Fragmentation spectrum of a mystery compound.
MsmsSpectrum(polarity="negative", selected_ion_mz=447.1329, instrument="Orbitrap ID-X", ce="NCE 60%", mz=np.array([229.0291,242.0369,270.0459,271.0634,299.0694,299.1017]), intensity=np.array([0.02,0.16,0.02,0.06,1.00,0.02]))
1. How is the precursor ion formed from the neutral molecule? [M-H]-
2. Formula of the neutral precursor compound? C23H21ClN6O2
3. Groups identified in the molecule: amide; benzene ring; pyrazole; pyrimidine; aryl chloride
4. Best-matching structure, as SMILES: O=C(c1n[nH]c2c1CCCC2)N1CCc2c(nc3cc(-c4ccccc4Cl)[nH]n3c2=O)C1
